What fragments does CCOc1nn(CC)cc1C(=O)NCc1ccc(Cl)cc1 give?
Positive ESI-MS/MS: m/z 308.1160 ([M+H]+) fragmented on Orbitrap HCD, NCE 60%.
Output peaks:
strong (>30%): 125.0151
medium (5-30%): 111.0187 139.0501
weak (<5%): 89.0384 167.0818
